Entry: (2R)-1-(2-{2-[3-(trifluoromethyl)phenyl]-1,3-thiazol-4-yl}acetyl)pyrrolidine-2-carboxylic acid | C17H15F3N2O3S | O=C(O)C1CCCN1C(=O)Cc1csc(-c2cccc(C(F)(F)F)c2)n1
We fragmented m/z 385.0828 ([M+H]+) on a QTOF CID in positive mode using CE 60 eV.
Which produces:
intense (30-100%)	70.066 70.996 172.038 242.026
moderate (5-30%)	116.071
faint (0-5%)	215.013
